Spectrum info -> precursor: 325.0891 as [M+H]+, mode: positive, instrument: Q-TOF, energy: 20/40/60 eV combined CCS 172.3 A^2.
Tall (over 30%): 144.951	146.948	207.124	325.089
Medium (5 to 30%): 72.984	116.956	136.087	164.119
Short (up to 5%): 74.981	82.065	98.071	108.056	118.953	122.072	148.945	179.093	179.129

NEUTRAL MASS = 324.0812
PRECURSOR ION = C14H18ClN4OS+
FRAGMENTS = 207.124 C10H15N4O+, 164.119 C9H14N3+, 144.951 C5H2ClOS+, 136.087 C7H10N3+, 116.956 C4H2ClS+
FORMULA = C14H17ClN4OS
SMILES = CCn1cnnc1C1CCN(C(=O)c2ccc(Cl)s2)CC1
